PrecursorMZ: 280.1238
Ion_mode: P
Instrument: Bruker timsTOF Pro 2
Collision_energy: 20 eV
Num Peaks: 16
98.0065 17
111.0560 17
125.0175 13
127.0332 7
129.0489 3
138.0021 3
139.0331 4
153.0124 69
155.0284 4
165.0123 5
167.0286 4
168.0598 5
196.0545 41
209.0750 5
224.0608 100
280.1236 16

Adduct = [M+H]+
Formula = C12H17N5OS
Smiles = CN(Cc1nccs1)C(=O)c1cn(C(C)(C)C)nn1
Name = 1-tert-butyl-N-methyl-N-[(1,3-thiazol-2-yl)methyl]-1H-1,2,3-triazole-4-carboxamide
